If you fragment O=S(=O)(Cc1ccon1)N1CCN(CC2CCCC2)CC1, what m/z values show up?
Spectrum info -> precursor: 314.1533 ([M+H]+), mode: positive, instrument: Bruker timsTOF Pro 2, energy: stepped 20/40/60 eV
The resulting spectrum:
#MZ | abundance | ion
70.065 | 6 | C4H8N+
85.076 | 5 | C4H9N2+
87.092 | 8 | C4H11N2+
99.092 | 60 | C5H11N2+
126.129 | 4 | C8H16N+
169.171 | 20 | C10H21N2+
232.075 | 3 | C8H14N3O3S+
314.154 | 100 | C14H24N3O3S+
CCS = 169.4
